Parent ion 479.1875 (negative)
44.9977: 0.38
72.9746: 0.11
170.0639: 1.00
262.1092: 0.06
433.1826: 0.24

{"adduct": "[M+HCOO]-", "formula": "C23H26N6OS", "fragments": "433.1826 C23H25N6OS-; 262.1092 C15H12N5-; 170.0639 C8H12NOS-", "groups": "amide; thioether; benzene ring; pyrazole", "name": "N-CYCLOHEXYL-2-{[9-(3,4-DIMETHYLPHENYL)PYRAZOLO[1,5-A][1,2,4]TRIAZOLO[3,4-C]PYRAZIN-3-YL]SULFANYL}ACETAMIDE", "smiles": "Cc1ccc(-c2cc3c4nnc(SCC(=O)NC5CCCCC5)n4ccn3n2)cc1C", "instrument": "Orbitrap ID-X", "collision_energy": "stepped or merged NCE 15/20/60"}
